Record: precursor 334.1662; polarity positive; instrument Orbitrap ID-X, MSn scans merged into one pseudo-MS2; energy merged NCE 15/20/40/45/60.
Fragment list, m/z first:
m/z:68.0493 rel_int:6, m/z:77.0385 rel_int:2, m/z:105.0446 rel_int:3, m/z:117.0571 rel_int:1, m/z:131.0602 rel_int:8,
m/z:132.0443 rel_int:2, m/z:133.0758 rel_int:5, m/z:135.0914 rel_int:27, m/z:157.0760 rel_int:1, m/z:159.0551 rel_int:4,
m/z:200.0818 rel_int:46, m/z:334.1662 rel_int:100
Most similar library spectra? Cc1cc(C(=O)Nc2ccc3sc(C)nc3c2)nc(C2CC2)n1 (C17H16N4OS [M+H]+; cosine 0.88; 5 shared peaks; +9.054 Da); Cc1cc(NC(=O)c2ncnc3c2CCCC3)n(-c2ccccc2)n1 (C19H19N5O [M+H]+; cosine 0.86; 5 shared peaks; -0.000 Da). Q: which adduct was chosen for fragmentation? [M+H]+. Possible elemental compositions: C19H19N5O (-0.1 ppm), C11H20F5N5O (+0.4 ppm), C11H23N7O3S (+1.8 ppm); 18 CHNOPSFCl formulas within 5 ppm. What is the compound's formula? C19H19N5O. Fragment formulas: 200.0818 C11H10N3O+, 159.0551 C9H7N2O+, 135.0914 C8H11N2+, 133.0758 C8H9N2+, 131.0602 C8H7N2+. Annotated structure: c1c(C)nc(C2CC2)nc1C(=O)Nc1cc(C)nn1-c1ccccc1.
